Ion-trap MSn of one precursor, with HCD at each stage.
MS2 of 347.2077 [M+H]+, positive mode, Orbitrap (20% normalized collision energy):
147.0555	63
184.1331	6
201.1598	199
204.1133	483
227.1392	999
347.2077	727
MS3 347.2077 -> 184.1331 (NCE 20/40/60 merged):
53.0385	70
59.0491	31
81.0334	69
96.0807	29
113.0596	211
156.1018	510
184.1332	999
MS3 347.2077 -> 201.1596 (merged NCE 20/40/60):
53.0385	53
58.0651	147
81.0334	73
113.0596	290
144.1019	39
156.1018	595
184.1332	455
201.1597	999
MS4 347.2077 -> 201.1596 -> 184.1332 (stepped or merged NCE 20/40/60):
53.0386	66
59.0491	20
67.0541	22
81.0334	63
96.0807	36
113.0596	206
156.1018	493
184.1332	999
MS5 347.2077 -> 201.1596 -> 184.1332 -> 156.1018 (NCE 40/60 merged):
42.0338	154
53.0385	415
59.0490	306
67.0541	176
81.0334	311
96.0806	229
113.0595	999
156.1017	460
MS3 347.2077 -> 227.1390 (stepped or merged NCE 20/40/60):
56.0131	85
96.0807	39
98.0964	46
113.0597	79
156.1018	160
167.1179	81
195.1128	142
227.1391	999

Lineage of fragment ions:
C18H27N4O3+ -(C8H9N3O)-> C10H18NO2+
C18H27N4O3+ -(C8H6N2O)-> C10H21N2O2+ -(H3N)-> C10H18NO2+ -(C2H4)-> C8H14NO2+
C18H27N4O3+ -(C7H8N2)-> C11H19N2O3+
Empirical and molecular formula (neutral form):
C18H26N4O3
Propose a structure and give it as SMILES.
N(CCCN1CCC(C(=O)OC)CC1)C(=O)c1cc2c(ccn2C)[nH]1
